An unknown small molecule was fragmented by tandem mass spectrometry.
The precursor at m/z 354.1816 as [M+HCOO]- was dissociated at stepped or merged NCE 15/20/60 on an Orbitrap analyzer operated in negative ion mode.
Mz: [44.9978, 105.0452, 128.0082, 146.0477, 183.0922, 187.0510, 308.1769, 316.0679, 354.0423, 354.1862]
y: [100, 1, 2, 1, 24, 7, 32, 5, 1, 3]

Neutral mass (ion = [M+HCOO]-): 354.1816 - 44.9982 = 309.1834 Da.
Candidate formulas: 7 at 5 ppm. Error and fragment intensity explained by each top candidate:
C11H27N5O3S -0.2 ppm, 77%
C9H21F2N9O -1.0 ppm, 93%
C19H23N3O -2.3 ppm, 96%
C12H20FN9 +2.7 ppm, 79%
C11H25ClFN7 -3.2 ppm, 78%
Of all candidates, C19H23N3O explains the product ions best (-2.3 ppm, RDBE 10).
Subformula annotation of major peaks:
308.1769 C19H22N3O-, loss of formic acid from the adduct (CH2O2)
183.0922 C12H11N2-, loss of C8H13NO3
Pieces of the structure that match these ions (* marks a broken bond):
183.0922 *Nc1ccc(Nc2ccccc2)cc1
It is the C19H23N3O compound drawn as O=C(Nc1ccc(Nc2ccccc2)cc1)NC1CCCCC1.
